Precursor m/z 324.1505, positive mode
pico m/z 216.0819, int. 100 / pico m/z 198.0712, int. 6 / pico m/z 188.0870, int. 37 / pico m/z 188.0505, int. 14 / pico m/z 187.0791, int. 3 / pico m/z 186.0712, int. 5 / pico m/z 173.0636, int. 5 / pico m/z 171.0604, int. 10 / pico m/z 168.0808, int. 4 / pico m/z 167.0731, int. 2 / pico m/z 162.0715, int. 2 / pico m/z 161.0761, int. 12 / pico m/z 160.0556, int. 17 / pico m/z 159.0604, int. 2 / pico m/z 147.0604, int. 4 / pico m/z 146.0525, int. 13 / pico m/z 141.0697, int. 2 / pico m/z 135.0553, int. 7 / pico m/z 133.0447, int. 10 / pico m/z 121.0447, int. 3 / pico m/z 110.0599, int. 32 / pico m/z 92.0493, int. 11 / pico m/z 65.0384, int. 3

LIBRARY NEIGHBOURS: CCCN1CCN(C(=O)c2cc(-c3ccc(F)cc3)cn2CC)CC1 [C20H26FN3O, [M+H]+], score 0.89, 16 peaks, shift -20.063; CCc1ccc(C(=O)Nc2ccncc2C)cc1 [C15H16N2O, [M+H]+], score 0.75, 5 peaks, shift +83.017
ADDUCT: [M+H]+
FORMULA: C19H18FN3O
FRAGMENTS: 216.0819 C13H11FNO+, 188.0870 C12H11FN+, 160.0556 C10H7FN+
SMILES: CCn1cc(-c2ccc(F)cc2)cc1C(=O)NCc1ccccn1
NAME: 1-ETHYL-4-(4-FLUOROPHENYL)-N-[(PYRIDIN-2-YL)METHYL]-1H-PYRROLE-2-CARBOXAMIDE
INSTRUMENT: Orbitrap ID-X
COLLISION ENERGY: 60% (normalized)
